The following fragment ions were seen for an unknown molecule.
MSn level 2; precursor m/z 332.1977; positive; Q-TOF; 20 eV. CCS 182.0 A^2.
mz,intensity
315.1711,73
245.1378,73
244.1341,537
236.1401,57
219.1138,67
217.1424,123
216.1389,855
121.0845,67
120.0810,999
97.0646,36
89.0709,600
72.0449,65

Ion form [M+H]+; neutral M computed as 332.1977 - 1.0073 = 331.1904.
Searched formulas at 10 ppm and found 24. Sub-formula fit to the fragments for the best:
C11H25N9OS +0.4 ppm, 98%
C18H25N3O3 +2.5 ppm, 98%
C12H26N7O2P +5.6 ppm, 96%
C11H22FN9O2 +7.2 ppm, 98%
C13H23F2N7O -8.4 ppm, 96%
Equal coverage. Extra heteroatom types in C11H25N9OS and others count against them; C18H25N3O3 stands (+2.5 ppm, RDBE 8).
Candidate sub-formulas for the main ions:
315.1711 C18H23N2O3+, loss of ammonia (H3N)
244.1341 C15H18NO2+, loss of C3H8N2O
236.1401 C12H18N3O2+, loss of C6H8O
219.1138 C12H15N2O2+, loss of C6H11NO
216.1389 C14H18NO+, loss of C4H8N2O2
120.0810 C8H10N+, loss of C10H16N2O3; phenylalanine immonium
97.0646 C6H9O+, loss of C12H17N3O2
89.0709 C3H9N2O+, loss of C15H17NO2
72.0449 C3H6NO+, loss of C15H20N2O2
Proposed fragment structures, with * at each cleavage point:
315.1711 *C(=O)CCNC(=O)C(Cc1ccccc1)NC(=O)C1CCCC1
244.1341 *C(=O)C(Cc1ccccc1)NC(=O)C1CCCC1
236.1401 *NC(Cc1ccccc1)C(=O)NCCC(N)=O
219.1138 *C(Cc1ccccc1)C(=O)NCCC(N)=O
The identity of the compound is NC(=O)CCNC(=O)C(Cc1ccccc1)NC(=O)C1CCCC1, formula C18H25N3O3.
